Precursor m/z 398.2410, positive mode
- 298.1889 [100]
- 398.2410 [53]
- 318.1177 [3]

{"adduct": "[M+Na]+", "formula": "C21H33N3O3", "precursor_ion": "C21H33N3NaO3+", "neutral_losses": "C5H8O2 (a Boc group, as isobutene + CO2) to 298.1889", "rdbe": "7", "smiles": "CN(C)N(C)C(=O)C1(Cc2ccccc2)CCCN(C(=O)OC(C)(C)C)C1", "instrument": "Orbitrap ID-X", "collision_energy": "NCE 20%"}
